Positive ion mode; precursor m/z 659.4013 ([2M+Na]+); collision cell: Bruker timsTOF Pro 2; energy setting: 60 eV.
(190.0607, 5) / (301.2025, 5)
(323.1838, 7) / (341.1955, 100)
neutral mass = 318.2056
formula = C17H26N4O2
fragments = 341.1955 C17H26N4NaO2+, 323.1838 C17H24N4NaO+, 301.2025 C17H25N4O+
groups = amide, alcohol, pyrrolidine, pyrimidine
smiles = CNc1nc(C)cc(C(=O)N2CCCC2C2CCCCC2O)n1
